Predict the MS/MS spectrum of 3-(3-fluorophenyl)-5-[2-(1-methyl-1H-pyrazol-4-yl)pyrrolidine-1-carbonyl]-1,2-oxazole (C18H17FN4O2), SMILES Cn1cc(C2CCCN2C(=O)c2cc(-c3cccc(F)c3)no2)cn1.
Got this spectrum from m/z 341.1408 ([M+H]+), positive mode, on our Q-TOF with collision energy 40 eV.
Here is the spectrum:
strong (>30%): 162.035 [C9H5FNO+] 135.092 [C8H11N2+] 134.040 [C8H5FN+]
medium (5-30%): 190.030 [C10H5FNO2+] 94.065 [C6H8N+] 95.062 133.076 [C8H9N2+] 108.081 [C7H10N+] 95.029 [C6H4F+] 178.097 [C9H12N3O+]
weak (<5%): 120.068 [C7H8N2+] 93.057
CCS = 191.7
